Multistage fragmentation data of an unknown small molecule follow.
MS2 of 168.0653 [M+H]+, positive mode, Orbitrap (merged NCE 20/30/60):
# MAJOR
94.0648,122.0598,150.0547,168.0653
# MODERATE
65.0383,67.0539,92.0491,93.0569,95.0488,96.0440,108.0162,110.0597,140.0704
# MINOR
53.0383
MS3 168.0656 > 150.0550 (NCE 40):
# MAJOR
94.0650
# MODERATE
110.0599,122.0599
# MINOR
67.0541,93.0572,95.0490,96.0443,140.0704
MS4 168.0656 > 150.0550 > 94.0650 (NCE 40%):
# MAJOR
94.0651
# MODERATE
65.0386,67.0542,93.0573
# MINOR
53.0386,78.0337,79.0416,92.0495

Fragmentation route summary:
C8H10NO3+ -(H2O)-> C8H8NO2+ -(C2O2)-> C6H8N+
Formula: C8H9NO3
Smiles: Cc1ccn(CC(=O)O)c(=O)c1
